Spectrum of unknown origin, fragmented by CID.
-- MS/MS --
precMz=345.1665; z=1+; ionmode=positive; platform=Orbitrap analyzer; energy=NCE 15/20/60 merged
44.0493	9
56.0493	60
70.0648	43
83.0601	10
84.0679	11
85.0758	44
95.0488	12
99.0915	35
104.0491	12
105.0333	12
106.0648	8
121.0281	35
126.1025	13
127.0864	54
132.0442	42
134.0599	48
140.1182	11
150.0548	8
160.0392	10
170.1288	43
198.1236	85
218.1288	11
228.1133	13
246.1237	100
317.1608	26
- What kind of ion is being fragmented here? [M+H]+
- State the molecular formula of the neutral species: C16H20N6O3
- Identify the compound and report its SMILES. C1CN(C(=O)Cn2nnc3ccccc3c2=O)CCN1C(=O)NCC
